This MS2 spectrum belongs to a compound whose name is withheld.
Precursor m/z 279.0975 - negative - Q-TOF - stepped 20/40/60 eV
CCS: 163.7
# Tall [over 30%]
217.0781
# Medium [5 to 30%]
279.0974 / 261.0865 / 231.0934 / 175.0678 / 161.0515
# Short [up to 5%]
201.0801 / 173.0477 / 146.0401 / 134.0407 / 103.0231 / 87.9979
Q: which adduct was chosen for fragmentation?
[M-H]-
What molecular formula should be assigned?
C14H17FN2OS
Propose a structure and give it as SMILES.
CSCC(C)(O)CNc1ccc2ccc(F)cc2n1
